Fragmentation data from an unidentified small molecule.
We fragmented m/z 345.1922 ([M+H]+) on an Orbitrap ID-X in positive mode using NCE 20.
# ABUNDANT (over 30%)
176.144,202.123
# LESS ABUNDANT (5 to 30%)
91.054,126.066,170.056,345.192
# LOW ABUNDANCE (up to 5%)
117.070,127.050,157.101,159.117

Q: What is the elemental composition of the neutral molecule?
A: C18H24N4O3
Q: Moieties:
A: imide, urea, benzene ring, piperidine
Q: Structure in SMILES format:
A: C1(Cc2ccccc2)CCN(C(=O)NCCN2C(=O)CNC2=O)CC1
